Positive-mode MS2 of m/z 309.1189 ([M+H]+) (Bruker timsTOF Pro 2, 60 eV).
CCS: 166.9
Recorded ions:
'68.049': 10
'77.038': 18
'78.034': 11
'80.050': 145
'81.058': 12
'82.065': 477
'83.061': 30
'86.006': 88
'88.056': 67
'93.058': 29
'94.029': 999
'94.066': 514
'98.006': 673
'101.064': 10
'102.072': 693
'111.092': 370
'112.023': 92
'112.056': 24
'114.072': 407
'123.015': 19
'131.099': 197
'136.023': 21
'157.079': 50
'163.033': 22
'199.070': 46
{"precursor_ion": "C14H18FN4OS+", "formula": "C14H17FN4OS", "smiles": "O=C(NCC1CC(F)CN1Cc1nccs1)c1ccc[nH]1"}
